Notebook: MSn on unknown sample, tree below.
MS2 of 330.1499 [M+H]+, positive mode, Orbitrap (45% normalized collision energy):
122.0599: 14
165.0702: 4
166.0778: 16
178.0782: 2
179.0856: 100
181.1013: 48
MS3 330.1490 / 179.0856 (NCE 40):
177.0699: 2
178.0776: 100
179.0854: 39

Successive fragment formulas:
C22H20NO2+, minus C8H9NO2 gives C14H11+
Formula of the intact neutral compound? C22H19NO2
Identify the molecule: N-(4-methoxyphenyl)-9-methyl-9H-fluorene-9-carboxamide
In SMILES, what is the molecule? COc1ccc(NC(=O)C2(C)c3ccccc3-c3ccccc32)cc1
